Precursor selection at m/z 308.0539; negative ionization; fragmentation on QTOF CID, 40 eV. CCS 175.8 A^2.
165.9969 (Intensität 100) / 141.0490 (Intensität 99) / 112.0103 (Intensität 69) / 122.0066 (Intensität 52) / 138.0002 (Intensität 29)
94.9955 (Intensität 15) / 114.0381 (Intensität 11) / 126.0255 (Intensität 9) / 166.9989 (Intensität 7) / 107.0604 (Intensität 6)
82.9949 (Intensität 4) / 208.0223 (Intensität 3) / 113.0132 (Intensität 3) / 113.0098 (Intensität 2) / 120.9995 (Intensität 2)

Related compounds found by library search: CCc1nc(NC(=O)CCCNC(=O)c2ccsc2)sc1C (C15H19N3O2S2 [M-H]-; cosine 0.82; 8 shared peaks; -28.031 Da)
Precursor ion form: [M-H]-
What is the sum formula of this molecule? C13H15N3O2S2
Elemental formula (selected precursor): C13H14N3O2S2-
Annotate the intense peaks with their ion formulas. 165.9969 C7H4NO2S-; 141.0490 C6H9N2S-; 138.0002 C6H4NOS-; 122.0066 C6H4NS-; 112.0103 C4H4N2S-
Tentative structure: CCc1nc(NC(=O)CNC(=O)c2ccsc2)sc1C
